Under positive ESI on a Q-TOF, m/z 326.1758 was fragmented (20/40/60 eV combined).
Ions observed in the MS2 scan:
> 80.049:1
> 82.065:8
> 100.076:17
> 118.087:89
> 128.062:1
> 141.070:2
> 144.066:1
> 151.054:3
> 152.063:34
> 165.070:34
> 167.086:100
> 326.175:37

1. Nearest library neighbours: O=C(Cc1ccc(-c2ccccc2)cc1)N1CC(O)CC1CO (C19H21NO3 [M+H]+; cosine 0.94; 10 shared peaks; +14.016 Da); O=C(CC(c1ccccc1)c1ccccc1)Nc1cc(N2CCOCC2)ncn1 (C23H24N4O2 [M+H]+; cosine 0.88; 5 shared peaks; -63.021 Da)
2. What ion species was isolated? [M+H]+
3. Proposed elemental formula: C20H23NO3
4. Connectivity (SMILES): O=C(CC(c1ccccc1)c1ccccc1)N1CC(O)CC1CO
